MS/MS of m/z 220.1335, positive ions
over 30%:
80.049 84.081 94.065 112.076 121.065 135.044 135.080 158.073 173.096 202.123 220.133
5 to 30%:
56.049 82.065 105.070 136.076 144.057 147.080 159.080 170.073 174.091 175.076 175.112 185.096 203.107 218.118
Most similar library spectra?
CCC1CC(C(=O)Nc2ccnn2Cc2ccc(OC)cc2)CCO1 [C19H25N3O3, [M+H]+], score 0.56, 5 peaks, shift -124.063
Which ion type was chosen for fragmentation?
[M+H]+
Neutral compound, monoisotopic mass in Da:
219.1259
MolecularFormula:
C13H17NO2
Annotated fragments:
202.123 C13H16NO+; 135.044 C8H7O2+; 121.065 C8H9O+; 84.081 C5H10N+; 80.049 C5H6N+
Diagnostic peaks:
135.044 = methylenedioxybenzyl or methoxybenzoyl, 84.081 = tetrahydropyridinium (piperidine type)
Unsaturation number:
6
Functional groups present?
ketone, methoxy, secondary amine, benzene ring, piperidine
Propose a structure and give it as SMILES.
C(=O)(c1ccc(OC)cc1)C1CCNCC1
Title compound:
(4-methoxyphenyl)(piperidin-4-yl)methanone
Which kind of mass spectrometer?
Orbitrap ID-X
Collision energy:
45% (normalized)
